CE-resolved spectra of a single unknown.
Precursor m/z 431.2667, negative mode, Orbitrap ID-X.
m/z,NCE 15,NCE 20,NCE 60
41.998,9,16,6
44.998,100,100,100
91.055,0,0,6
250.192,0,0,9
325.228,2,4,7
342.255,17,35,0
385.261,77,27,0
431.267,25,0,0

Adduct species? [M+HCOO]-. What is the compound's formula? C22H34N4O2. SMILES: CC1CCN(C2CCC(NC(=O)C(Cc3ccccc3)NC(N)=O)CC2)CC1.
